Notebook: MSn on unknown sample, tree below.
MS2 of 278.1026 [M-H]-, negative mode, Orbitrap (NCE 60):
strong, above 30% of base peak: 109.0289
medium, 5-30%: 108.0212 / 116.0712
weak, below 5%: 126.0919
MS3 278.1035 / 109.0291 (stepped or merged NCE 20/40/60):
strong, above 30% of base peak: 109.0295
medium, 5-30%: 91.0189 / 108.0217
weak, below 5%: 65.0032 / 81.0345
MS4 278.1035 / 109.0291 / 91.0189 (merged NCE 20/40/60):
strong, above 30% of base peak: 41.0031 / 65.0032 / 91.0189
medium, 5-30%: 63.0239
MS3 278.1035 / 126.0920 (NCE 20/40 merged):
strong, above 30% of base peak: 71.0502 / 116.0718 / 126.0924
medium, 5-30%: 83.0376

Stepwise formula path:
C14H16NO5-, minus C8H11NO3 gives C6H5O2-, minus H2O gives C6H3O-
C14H16NO5-, minus C7H4O4 gives C7H12NO-
- Which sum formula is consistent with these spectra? C14H17NO5
- Resolved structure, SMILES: CCCN(CC(=O)O)C(=O)C1COc2ccccc2O1
